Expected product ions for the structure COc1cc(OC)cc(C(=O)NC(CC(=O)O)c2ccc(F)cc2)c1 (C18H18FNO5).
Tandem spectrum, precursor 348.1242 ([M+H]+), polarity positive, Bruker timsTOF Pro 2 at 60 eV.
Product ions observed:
77.0387 64 C6H5+
79.0179 12
92.0258 21 C6H4O+
94.0415 17 C6H6O+
97.0450 100 C6H6F+
107.0130 29
107.0495 22 C7H7O+
122.0368 100 C7H6O2+
124.0524 39 C7H8O2+
125.0402 43
137.0605 28
139.0762 22
